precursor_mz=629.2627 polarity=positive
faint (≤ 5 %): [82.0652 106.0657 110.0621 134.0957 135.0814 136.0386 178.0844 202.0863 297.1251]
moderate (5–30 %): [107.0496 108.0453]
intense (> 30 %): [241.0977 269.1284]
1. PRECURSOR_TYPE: [2M+H]+
2. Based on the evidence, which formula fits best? C17H18N2O4
3. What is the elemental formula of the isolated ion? C34H37N4O8+
4. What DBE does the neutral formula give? 10
5. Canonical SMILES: CC(Cc1ccc(NC(=O)c2cc(C3CC3)no2)cc1)C(=O)O
6. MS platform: Bruker timsTOF Pro 2
7. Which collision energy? 60 eV
8. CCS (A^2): 245.4
